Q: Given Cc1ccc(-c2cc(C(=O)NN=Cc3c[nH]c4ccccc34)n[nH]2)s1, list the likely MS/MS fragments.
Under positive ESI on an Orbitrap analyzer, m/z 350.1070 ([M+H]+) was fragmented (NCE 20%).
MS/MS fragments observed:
143.060 34 C9H7N2+
160.087 22 C9H10N3+
191.027 5 C9H7N2OS+
208.054 15 C9H10N3OS+
209.038 58
233.050 2 C10H9N4OS+
350.106 100 C18H16N5OS+
